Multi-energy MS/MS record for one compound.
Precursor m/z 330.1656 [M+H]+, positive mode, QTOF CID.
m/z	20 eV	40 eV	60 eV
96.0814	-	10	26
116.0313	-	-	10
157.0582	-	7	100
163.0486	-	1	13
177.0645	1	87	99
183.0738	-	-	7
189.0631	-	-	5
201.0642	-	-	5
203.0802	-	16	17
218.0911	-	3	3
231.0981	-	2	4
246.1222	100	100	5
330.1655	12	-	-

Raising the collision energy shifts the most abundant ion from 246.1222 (C11H15F3N3+) to 157.0582 (C7H7F2N2+).
{"fragments": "246.1222 C11H15F3N3+; 203.0802 C9H10F3N2+; 177.0645 C7H8F3N2+; 163.0486 C6H6F3N2+; 157.0582 C7H7F2N2+; 96.0814 C6H10N+", "formula": "C13H18F3N7", "smiles": "Cn1cc(C(F)(F)F)nc1C1CCCN(Cc2nnnn2C)C1", "name": "1-[(1-methyl-1H-1,2,3,4-tetrazol-5-yl)methyl]-3-[1-methyl-4-(trifluoromethyl)-1H-imidazol-2-yl]piperidine"}
